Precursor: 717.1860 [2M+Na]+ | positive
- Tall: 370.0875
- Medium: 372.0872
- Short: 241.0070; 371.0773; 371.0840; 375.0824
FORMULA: C13H21N3O4S2
INSTRUMENT: Bruker timsTOF Pro 2
COLLISION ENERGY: 20 eV
CCS: 256.1
